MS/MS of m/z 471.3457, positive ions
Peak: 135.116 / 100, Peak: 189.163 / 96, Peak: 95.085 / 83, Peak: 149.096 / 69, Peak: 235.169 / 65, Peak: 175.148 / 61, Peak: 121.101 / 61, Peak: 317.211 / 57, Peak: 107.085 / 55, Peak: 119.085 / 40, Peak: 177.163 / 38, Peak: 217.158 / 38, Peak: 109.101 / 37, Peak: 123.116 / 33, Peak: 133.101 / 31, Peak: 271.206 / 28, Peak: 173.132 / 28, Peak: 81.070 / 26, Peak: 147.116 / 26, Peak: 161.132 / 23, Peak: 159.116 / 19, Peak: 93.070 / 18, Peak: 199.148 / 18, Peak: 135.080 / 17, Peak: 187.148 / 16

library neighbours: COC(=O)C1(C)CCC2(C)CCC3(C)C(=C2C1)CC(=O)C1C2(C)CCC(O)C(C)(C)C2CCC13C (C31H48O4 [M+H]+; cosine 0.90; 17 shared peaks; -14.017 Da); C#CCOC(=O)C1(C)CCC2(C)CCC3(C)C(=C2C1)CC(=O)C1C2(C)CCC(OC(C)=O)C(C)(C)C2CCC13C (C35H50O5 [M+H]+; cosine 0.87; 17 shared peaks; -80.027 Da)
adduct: [M+H]+
neutral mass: 470.3396
candidate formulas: C24H47N4O3P (-0.3 ppm), C30H46O4 (-2.5 ppm), C23H46N6O2S (-4.0 ppm); 25 CHNOPSFCl formulas within 5 ppm
formula: C30H46O4
precursor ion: C30H47O4+
fragments: 235.169 C15H23O2+; 189.163 C14H21+; 149.096 C10H13O+; 135.116 C10H15+; 95.085 C7H11+
np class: Terpenoids; Triterpenoids
smiles: CC1(C(=O)O)CCC2(C)CCC3(C)C(=CC(=O)C4C5(C)CCC(O)C(C)(C)C5CCC43C)C2C1
instrument: Orbitrap ID-X
collision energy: NCE 45%
